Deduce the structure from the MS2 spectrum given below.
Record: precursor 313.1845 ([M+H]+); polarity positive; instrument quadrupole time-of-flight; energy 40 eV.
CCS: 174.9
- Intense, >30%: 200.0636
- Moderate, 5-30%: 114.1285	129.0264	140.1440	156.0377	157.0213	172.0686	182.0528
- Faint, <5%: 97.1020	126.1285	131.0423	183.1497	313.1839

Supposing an [M+H]+ ion, M works out to 313.1845 - 1.0073 = 312.1772 Da.
Accurate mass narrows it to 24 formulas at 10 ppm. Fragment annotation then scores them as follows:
C10H28N6OS2 +2.0 ppm, 93%
C15H22F2N4O +3.4 ppm, 100%
C9H24N6O6 +4.8 ppm, 85%
C12H29ClN4OS +6.9 ppm, 80%
C18H21FN4 +7.0 ppm, 80%
Under C15H22F2N4O, m/z 131.0423 reads as C5H5F2N2+; under C10H28N6OS2 it has no valid formula.
C15H22F2N4O accounts for the largest share of fragment intensity and is selected (+3.4 ppm, RDBE 6).
The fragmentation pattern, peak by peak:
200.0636 C8H8F2N3O+, loss of C7H15N
182.0528 C8H6F2N3+, loss of C7H17NO
172.0686 C7H8F2N3+, loss of C8H15NO
157.0213 C6H3F2N2O+, loss of C9H20N2
156.0377 C6H4F2N3+, loss of C9H19NO
140.1440 C9H18N+, loss of C6H5F2N3O
129.0264 C5H3F2N2+, loss of C10H20N2O
126.1285 C8H16N+, loss of C7H7F2N3O
114.1285 C7H16N+, loss of C8H7F2N3O
Candidate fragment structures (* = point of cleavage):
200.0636 *CCNC(=O)c1cc(C(F)F)ncn1
157.0213 *C(=O)c1cc(C(F)F)ncn1
140.1440 *CCN1CCCC(C)(C)C1
129.0264 *c1cc(C(F)F)ncn1
Answer: C15H22F2N4O, CC1(C)CCCN(CCNC(=O)c2cc(C(F)F)ncn2)C1
